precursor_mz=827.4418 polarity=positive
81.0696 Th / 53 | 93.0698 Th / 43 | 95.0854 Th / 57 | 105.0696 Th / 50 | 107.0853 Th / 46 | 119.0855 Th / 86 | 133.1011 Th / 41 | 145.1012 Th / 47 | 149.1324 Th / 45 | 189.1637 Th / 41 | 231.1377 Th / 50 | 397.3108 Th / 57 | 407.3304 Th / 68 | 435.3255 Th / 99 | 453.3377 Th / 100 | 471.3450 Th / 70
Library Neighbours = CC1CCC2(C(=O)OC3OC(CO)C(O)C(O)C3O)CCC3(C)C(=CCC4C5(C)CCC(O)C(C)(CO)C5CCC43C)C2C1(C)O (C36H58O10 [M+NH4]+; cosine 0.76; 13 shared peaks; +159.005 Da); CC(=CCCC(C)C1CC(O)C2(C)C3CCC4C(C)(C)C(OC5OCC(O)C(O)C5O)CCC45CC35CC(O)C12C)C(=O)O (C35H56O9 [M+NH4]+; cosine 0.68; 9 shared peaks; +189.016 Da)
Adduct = [M+H]+
Neutral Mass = 826.4351
Formula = C42H66O16
Fragments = 471.3450 C30H47O4+; 453.3377 C30H45O3+; 435.3255 C30H43O2+; 407.3304 C29H43O+; 119.0855 C9H11+
Class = Lipids and lipid-like molecules > Prenol lipids > Terpene glycosides
Smiles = CC1(C)CCC2(C(=O)OC3OC(CO)C(O)C(O)C3O)CCC3(C)C(=CCC4C5(C)CCC(OC6OC(C(=O)O)C(O)C(O)C6O)C(CO)(CO)C5CCC43C)C2C1
Instrument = Orbitrap ID-X
Collision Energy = stepped or merged NCE 15/20/60
